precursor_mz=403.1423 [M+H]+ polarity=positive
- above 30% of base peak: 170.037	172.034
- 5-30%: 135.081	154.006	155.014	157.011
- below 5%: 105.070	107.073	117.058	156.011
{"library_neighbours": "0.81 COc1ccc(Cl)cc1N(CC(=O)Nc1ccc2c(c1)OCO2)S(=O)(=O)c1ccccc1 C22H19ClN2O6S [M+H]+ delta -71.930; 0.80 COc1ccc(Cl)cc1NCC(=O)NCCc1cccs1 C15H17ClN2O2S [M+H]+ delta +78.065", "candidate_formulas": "C21H23ClN2O4 (+1.0 ppm), C14H29Cl2N4O3P (-1.0 ppm), C16H24Cl2N6O2 (+3.1 ppm), C24H25Cl2F (+8.2 ppm), C17H25ClFN4O2P (-9.3 ppm); 167 CHNOPSFCl formulas within 10 ppm", "formula": "C21H23ClN2O4", "smiles": "COc1ccc(CCNC(=O)C2CC(=O)N(c3cc(Cl)ccc3OC)C2)cc1", "instrument": "Bruker timsTOF Pro 2", "collision_energy": "40 eV", "ccs": "188.6"}
